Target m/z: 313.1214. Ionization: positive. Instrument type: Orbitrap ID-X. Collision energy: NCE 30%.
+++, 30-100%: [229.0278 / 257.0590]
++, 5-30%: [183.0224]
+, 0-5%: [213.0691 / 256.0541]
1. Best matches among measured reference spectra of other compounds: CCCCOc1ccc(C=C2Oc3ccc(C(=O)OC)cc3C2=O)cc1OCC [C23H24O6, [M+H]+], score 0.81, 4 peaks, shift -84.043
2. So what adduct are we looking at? [M+H]+
3. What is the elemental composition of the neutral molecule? C14H20N2O4S
4. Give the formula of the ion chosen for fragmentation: C14H21N2O4S+
5. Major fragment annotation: 257.0590 C10H13N2O4S+, 229.0278 C8H9N2O4S+, 213.0691 C9H13N2O2S+, 183.0224 C7H7N2O2S+
6. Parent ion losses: C4H8 (butene) to 257.0590, C5H8O2 (a Boc group, as isobutene + CO2) to 213.0691
7. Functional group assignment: ester; carbamate; thiazole
8. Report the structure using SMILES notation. CCOC(=O)c1nc2c(s1)CN(C(=O)OC(C)(C)C)CC2
